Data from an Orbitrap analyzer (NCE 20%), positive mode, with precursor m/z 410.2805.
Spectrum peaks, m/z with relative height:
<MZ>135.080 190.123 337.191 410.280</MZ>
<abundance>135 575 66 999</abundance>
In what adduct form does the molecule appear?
[M+H]+
What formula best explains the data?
C25H35N3O2
Enter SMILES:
CCN(CC)Cc1ccc(C(=O)N(CCc2ccccc2OC)C2CCNC2)cc1
